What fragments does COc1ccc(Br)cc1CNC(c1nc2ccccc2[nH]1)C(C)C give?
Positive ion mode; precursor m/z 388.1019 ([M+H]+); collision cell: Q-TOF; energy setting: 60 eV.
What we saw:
(90.0471,459)
(119.0610,798)
(132.0687,206)
(158.0847,313)
(168.9657,1000)
(173.1080,327)
(198.9751,258)
CCS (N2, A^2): 181.1
